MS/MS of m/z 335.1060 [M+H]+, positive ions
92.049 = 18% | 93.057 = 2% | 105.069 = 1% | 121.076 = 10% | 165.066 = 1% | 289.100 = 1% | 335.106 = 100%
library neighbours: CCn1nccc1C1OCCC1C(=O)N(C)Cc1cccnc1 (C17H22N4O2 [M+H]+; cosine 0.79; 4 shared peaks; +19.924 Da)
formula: C16H18N2O4S
smiles: CCc1ccccc1S(=O)(=O)N(CC(=O)O)Cc1cccnc1
instrument: Orbitrap ID-X
collision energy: 20% (normalized)
